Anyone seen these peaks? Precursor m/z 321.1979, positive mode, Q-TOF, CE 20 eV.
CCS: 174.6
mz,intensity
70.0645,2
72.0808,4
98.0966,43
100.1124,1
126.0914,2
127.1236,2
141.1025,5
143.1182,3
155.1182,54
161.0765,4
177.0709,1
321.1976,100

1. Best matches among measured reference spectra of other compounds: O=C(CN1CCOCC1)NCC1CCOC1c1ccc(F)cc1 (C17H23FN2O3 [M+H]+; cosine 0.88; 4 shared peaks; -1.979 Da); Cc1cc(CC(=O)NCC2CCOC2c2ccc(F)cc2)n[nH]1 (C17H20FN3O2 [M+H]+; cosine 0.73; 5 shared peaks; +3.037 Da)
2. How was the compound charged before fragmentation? [M+H]+
3. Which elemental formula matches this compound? C18H25FN2O2
4. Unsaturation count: 7
5. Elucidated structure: CCN(CC(=O)NCC1CCOC1c1ccc(F)cc1)C1CC1
